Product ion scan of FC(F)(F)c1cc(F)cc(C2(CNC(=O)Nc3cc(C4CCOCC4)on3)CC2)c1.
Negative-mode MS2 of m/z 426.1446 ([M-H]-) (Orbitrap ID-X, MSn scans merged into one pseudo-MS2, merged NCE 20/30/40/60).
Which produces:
{167.082: 100 C8H11N2O2-; 426.145: 17 C20H20F4N3O3-; 209.080: 16; 152.072: 10 C8H10NO2-; 166.075: 4 C8H10N2O2-; 258.055: 3 C12H8F4NO-; 210.088: 2 C9H12N3O3-}
